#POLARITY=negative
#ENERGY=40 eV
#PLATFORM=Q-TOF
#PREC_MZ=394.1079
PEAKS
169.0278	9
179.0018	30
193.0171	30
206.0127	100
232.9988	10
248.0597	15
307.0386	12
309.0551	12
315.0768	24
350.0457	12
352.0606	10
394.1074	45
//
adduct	[M-H]-
neutral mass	395.1149
candidate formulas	C20H18ClN5O2 (+0.7 ppm), C11H26ClN3O8S (+5.7 ppm), C18H17ClF3N5 (+6.9 ppm), C15H16ClF2N9 (-8.5 ppm), C11H27FN3O5PS2 (+9.6 ppm); 147 CHNOPSFCl formulas within 10 ppm
formula	C20H18ClN5O2
fragments	352.0606 C17H11ClN5O2-; 350.0457 C17H9ClN5O2-; 315.0768 C17H9N5O2-; 248.0597 C12H11ClN3O-; 232.9988 C10H4ClN3O2-; 206.0127 C9H5ClN3O-; 193.0171 C9H6ClN2O-; 179.0018 C8H4ClN2O-
rdbe	14
smiles	CCCN(Cc1nc2cc(Cl)ccc2c(=O)[nH]1)C(=O)c1ccn2ccnc2c1
name	N-[(7-chloro-4-oxo-3,4-dihydroquinazolin-2-yl)methyl]-N-propylimidazo[1,2-a]pyridine-7-carboxamide
